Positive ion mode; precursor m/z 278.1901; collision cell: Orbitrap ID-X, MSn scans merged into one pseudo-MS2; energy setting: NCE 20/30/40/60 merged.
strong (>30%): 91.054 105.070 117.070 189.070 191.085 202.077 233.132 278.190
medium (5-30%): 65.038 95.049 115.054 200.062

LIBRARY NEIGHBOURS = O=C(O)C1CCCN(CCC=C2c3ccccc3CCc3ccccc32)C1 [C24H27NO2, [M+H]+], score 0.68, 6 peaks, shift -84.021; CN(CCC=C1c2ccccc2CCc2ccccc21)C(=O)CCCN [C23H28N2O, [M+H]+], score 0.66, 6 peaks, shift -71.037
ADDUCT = [M+H]+
CANDIDATE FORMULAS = C10H21F2N7 (+0.6 ppm), C20H23N (-0.8 ppm), C12H27N3O2S (+1.5 ppm), C17H24FNO (-4.9 ppm)
FORMULA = C20H23N
PRECURSOR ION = C20H24N+
FRAGMENTS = 233.132 C18H17+; 191.085 C15H11+; 117.070 C9H9+
NEUTRAL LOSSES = C2H7N (dimethylamine or ethylamine) to 233.132
DIAGNOSTIC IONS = 91.054 = benzyl/tropylium
RDBE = 10
SMILES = CN(C)CCC=C1c2ccccc2CCc2ccccc21
NAME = amitriptyline
